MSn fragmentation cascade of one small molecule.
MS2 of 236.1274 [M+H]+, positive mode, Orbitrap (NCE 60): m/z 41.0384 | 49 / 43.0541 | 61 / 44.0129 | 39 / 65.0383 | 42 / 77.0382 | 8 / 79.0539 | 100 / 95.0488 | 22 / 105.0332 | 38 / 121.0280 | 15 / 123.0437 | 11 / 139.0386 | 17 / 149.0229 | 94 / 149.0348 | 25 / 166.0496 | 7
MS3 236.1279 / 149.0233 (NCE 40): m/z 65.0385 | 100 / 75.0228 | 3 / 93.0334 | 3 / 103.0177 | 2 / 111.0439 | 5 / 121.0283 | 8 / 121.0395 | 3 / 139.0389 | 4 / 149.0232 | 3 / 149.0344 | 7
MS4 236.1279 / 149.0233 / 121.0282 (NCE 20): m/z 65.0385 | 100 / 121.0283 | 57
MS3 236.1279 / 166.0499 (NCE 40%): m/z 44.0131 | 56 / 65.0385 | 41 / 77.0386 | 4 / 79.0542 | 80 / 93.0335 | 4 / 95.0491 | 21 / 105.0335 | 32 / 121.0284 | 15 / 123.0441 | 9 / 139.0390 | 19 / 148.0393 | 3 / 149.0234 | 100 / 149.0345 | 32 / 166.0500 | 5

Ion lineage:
C13H18NO3+, minus C5H13N gives C8H5O3+, minus CO gives C7H5O2+
C13H18NO3+, minus C5H10 gives C8H8NO3+
Formula: C13H17NO3
Smiles: CC(C)(C)CNC(=O)c1ccc(C(=O)O)cc1
